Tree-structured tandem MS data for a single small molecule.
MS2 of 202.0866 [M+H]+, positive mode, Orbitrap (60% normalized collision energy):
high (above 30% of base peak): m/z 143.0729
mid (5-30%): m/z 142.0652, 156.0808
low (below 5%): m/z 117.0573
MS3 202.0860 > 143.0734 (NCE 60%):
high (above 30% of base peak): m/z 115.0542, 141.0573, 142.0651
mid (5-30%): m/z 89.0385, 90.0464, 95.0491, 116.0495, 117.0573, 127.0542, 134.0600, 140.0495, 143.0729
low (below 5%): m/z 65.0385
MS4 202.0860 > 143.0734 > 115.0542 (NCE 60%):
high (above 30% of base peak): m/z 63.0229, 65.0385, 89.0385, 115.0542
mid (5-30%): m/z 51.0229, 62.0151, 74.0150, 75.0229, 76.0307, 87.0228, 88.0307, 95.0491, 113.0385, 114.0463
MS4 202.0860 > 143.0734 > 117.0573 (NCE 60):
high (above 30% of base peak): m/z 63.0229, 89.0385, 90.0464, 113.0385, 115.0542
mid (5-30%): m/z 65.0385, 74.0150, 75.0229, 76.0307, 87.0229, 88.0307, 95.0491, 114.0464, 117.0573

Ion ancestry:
C12H12NO2+ -(C2H3O2)-> C10H9N+ -(CH2N)-> C9H7+
C12H12NO2+ -(C2H3O2)-> C10H9N+ -(C2H2)-> C8H7N+
formula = C12H11NO2
smiles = O=C(O)CCc1ccc2cccnc2c1
name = 3-(quinolin-7-yl)propanoic acid
